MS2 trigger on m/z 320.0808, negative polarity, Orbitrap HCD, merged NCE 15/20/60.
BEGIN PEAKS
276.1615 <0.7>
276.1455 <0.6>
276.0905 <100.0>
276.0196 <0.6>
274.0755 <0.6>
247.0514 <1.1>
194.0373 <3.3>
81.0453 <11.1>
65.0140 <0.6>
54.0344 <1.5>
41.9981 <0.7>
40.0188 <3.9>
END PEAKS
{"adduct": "[M-H]-", "neutral_mass": "321.0880", "candidate_formulas": "C15H16ClN3O3 (+0.2 ppm), C8H22Cl2N5O2P (-2.3 ppm), C16H11F4N3 (-2.6 ppm), C11H14F3N5OS (+3.0 ppm), C13H21ClNO4P (-5.0 ppm); 32 CHNOPSFCl formulas within 5 ppm", "formula": "C15H16ClN3O3", "fragments": "276.0905 C14H15ClN3O-, 194.0373 C10H9ClNO-, 81.0453 C4H5N2-", "neutral_losses": "CO2 (carbon dioxide) to 276.0905", "smiles": "CCC(NC(=O)c1cc(C)[nH]n1)(C(=O)O)c1ccc(Cl)cc1"}
